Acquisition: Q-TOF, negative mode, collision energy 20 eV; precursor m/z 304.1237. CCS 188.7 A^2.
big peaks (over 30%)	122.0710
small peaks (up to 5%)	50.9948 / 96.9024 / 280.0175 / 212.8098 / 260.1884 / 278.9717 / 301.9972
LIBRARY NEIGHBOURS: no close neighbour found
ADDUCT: [M-H]-
CANDIDATE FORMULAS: C14H19N5OS (-0.2 ppm), C9H22F2N3O4P (-2.0 ppm), C11H20FN5O2S (-3.9 ppm), C9H14F3N9 (-4.8 ppm), C16H17F2N3O (-9.8 ppm); 28 CHNOPSFCl formulas within 10 ppm
FORMULA: C14H19N5OS
PRECURSOR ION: C14H18N5OS-
FRAGMENTS: 122.0710 C6H8N3-
GROUPS: urea, thiazole, pyrimidine
SMILES: CCc1ncc(NC(=O)NC(C)(C)c2ncc(C)s2)cn1
NAME: 1-(2-ethylpyrimidin-5-yl)-3-[2-(5-methyl-1,3-thiazol-2-yl)propan-2-yl]urea
